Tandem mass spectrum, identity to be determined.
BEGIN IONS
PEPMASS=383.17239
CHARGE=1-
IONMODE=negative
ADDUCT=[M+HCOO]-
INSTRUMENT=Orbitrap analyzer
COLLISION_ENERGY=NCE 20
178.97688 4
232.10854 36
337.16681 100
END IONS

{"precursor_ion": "C20H23N4O4-", "fragments": "337.16681 C19H21N4O2-; 232.10854 C12H14N3O2-", "neutral_losses": "CH2O2 (formic acid from the adduct) to 337.16681", "formula": "C19H22N4O2", "groups": "amide; lactam; benzene ring; pyrazole", "smiles": "O=C(Nc1cc(C2CCCC2)[nH]n1)C1CC(=O)N(c2ccccc2)C1"}
